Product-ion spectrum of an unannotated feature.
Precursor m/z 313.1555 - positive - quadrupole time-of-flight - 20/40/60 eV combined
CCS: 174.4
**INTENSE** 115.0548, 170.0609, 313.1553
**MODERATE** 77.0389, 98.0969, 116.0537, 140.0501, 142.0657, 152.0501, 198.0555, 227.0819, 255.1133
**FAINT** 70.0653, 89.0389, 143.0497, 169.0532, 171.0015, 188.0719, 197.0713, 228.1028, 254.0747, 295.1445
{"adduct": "[M+H]+", "neutral_mass": "312.1474", "diagnostic_ions": "77.0389 = phenyl", "formula": "C18H20N2O3", "rdbe": "10", "groups": "amide, benzene ring, pyridine", "smiles": "O(c1ccccc1)c1ccnc(C(=O)N2CCCOC(C)C2)c1"}
